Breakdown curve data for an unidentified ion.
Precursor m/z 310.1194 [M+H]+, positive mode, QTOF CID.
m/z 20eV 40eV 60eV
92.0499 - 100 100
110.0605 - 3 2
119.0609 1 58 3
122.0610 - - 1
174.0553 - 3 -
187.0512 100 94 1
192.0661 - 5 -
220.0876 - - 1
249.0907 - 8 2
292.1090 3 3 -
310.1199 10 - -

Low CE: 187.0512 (C10H7N2O2+) most intense. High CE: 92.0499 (C6H6N+) most intense.
FRAGMENTS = 187.0512 C10H7N2O2+, 119.0609 C7H7N2+, 92.0499 C6H6N+
FORMULA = C17H15N3O3
NAME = N-(4-methoxyphenyl)-9-methyl-4-oxo-4H-pyrido[1,2-a]pyrimidine-3-carboxamide
SMILES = COc1ccc(NC(=O)c2cnc3c(C)cccn3c2=O)cc1
